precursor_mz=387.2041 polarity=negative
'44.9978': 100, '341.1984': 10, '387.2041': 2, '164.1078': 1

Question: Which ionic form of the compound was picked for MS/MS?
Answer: [M+HCOO]-
Question: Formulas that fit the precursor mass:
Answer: C19H26N4O2 (+0.9 ppm), C12H26N10S (-1.1 ppm), C11H30N6O4S (+2.8 ppm), C9H27FN10OS (-4.4 ppm), C18H30O6 (+4.8 ppm); 18 CHNOPSFCl formulas within 5 ppm
Question: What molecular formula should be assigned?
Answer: C19H26N4O2
Question: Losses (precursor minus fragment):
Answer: CH2O2 (formic acid from the adduct) to 341.1984
Question: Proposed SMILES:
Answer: c1(CNC(=O)Nc2ccc(OCCCC)cc2)cnn2c1CCCC2
Question: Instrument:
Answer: Orbitrap ID-X
Question: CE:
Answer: 15% (normalized)
